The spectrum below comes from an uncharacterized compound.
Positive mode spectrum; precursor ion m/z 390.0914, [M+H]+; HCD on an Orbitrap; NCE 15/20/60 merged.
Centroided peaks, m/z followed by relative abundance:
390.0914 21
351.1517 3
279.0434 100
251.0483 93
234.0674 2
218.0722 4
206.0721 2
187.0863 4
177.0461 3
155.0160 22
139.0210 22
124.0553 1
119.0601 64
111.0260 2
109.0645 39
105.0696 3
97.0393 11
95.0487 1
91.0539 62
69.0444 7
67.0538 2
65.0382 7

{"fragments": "279.0434 C12H11N2O4S+; 251.0483 C11H11N2O3S+; 218.0722 C11H9FN3O+; 155.0160 C7H7O2S+; 139.0210 C7H7OS+; 97.0393 C4H5N2O+; 91.0539 C7H7+; 69.0444 C3H5N2+", "formula": "C18H16FN3O4S", "smiles": "Cc1ccc(S(=O)(=O)n2ccn(CC(=O)Nc3cccc(F)c3)c2=O)cc1"}
